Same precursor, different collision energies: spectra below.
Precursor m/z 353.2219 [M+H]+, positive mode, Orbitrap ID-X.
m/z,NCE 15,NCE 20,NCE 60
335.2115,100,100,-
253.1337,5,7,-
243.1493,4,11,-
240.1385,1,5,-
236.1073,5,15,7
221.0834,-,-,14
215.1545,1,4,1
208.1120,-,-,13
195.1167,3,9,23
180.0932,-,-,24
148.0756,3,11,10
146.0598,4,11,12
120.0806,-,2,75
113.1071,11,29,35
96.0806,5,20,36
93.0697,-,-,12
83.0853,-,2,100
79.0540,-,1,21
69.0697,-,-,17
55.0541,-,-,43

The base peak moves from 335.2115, C22H27N2O+, at the lowest energy to 83.0853, C6H11+, at the highest.
Molecular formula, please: C22H28N2O2. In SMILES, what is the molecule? Cc1ccc(C(O)(C(=O)NNC2CCCCC2)c2ccc(C)cc2)cc1.
